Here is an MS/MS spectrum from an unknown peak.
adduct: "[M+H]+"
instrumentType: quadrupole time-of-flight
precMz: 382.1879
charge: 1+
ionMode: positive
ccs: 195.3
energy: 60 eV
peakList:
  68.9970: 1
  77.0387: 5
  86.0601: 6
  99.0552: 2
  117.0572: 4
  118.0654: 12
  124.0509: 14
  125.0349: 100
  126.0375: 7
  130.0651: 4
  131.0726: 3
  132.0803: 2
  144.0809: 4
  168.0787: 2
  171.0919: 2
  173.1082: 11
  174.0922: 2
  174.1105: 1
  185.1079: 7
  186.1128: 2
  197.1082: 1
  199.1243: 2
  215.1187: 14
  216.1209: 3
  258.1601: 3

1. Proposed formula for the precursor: C20H24N5O3+
2. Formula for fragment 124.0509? C5H6N3O+
3. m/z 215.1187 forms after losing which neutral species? C7H9N3O2
4. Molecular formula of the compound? C20H23N5O3
5. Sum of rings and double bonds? 12
6. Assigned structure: Cc1n[nH]c(C(=O)N2CCOCC2c2c(C)nn(-c3ccccc3)c2C)c1O
